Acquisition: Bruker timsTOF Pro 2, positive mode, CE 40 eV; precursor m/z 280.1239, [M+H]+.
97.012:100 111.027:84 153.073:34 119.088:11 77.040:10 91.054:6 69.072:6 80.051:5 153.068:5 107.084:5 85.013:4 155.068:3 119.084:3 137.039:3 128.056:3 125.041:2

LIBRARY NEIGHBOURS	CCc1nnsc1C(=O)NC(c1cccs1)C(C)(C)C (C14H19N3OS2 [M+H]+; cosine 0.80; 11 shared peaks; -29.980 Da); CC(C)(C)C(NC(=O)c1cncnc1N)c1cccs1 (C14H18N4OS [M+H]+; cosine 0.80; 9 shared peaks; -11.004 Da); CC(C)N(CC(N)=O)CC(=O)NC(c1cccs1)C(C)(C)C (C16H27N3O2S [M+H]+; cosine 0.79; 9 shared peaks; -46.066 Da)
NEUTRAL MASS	279.1154
CANDIDATE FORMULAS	C12H17N5OS (+4.5 ppm), C14H15F2N3O (-6.1 ppm), C16H19ClFN (-8.5 ppm), C7H17F4N5S (+9.1 ppm), C11H21NO5S (+9.2 ppm); 22 CHNOPSFCl formulas within 10 ppm
FORMULA	C12H17N5OS
FRAGMENTS	153.073 C9H13S+; 97.012 C5H5S+
NAME	N-[2,2-dimethyl-1-(thiophen-2-yl)propyl]-2-(1H-1,2,3,4-tetrazol-1-yl)acetamide
SMILES	CC(C)(C)C(NC(=O)Cn1cnnn1)c1cccs1
